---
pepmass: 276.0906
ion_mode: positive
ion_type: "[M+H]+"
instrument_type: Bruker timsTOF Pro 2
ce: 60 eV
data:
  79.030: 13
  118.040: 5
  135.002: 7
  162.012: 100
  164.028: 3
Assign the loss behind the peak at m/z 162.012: C5H10N2O
What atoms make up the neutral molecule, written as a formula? C12H13N5OS
Number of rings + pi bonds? 9
What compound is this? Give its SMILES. O=C(NC1CCNC1)c1cnc(-c2ncccn2)s1
